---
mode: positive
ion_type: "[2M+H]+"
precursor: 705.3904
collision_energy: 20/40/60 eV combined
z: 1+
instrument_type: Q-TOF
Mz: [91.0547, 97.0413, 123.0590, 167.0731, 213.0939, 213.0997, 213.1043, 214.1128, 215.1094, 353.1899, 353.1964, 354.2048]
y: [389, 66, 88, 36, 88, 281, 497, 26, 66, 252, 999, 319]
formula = C20H24N4O2
groups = amide; lactam; benzene ring; piperidine; pyrazole
name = (4aR,7aS)-1-(1-benzyl-5-ethyl-1H-pyrazole-4-carbonyl)-octahydro-1H-pyrrolo[3,4-b]pyridin-5-one
smiles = CCc1c(C(=O)N2CCCC3C(=O)NCC32)cnn1Cc1ccccc1
